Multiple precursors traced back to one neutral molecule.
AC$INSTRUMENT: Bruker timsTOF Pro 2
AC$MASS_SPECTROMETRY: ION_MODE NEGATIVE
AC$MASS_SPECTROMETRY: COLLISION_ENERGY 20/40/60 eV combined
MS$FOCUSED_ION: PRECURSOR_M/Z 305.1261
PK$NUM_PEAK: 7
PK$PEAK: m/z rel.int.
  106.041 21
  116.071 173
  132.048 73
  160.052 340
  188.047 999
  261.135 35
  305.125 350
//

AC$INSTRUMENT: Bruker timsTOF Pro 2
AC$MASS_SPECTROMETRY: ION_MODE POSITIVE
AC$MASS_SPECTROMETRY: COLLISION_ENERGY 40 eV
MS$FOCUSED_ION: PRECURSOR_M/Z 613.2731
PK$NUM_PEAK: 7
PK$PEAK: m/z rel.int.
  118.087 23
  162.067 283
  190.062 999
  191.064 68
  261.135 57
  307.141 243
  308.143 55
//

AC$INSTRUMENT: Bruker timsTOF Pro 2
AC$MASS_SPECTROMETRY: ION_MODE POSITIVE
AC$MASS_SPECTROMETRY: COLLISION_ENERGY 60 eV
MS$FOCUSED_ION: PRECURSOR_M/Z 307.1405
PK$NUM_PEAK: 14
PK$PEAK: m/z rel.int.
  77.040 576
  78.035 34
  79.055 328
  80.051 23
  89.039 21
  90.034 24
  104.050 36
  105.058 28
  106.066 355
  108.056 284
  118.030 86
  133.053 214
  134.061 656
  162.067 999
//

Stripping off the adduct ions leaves 306.1334 from 305.1261 as [M-H]-, 306.1329 from 613.2731 as [2M+H]+, 306.1332 from 307.1405 as [M+H]+.
1. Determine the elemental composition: C14H18N4O4
2. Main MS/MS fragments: from the [M+H]+ precursor, 162.067 C8H8N3O+; 108.056 C5H6N3+; 106.066 C7H8N+; 104.050 C7H6N+; 78.035 C5H4N+
3. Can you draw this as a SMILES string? C(NC(=O)Cc1c(C)[nH]c2ccnn2c1=O)(C(=O)O)C(C)C
